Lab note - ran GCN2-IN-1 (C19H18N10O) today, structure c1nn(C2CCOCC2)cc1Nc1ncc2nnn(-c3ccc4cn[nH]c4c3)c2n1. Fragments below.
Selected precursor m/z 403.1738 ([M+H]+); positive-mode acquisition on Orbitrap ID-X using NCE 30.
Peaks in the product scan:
ProductMz int       Annotation
-----------------------------
55.0542   132       C4H7+
67.0541   143       C5H7+
225.0889  84
237.0891  130
264.1001  194
291.1113  1000
303.1115  472
375.1693  975
